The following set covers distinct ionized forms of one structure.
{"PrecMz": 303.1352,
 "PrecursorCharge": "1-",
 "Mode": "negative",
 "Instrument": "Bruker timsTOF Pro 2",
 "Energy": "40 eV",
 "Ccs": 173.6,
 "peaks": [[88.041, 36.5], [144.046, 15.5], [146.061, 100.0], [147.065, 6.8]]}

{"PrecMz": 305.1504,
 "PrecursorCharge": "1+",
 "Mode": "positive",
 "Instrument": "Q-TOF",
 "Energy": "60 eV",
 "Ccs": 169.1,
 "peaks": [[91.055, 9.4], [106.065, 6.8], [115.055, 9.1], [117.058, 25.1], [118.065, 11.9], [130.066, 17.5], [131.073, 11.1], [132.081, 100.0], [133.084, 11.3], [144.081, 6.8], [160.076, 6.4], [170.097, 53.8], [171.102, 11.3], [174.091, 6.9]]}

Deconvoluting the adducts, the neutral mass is 304.1425 from 303.1352 as [M-H]-; 304.1431 from 305.1504 as [M+H]+.
Question: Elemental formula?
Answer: C16H20N2O4
Question: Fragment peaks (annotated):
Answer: from the [M+H]+ precursor, 170.097 C12H12N+; 132.081 C9H10N+; 131.073 C9H9N+; 130.066 C9H8N+; 117.058 C8H7N+
Question: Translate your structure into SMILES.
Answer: CN(CC(=O)O)C(=O)CCCN1C(=O)CCc2ccccc21
Question: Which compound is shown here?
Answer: 2-[N-methyl-4-(2-oxo-1,2,3,4-tetrahydroquinolin-1-yl)butanamido]acetic acid
